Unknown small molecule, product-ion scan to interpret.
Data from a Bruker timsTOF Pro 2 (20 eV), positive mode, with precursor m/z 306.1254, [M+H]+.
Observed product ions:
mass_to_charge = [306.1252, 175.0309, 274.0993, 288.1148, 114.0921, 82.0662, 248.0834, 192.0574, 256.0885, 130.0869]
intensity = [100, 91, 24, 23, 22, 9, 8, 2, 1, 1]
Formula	C15H16FN3O3
Smiles	COC1CC(CO)N(C(=O)c2cc3nccnc3cc2F)C1
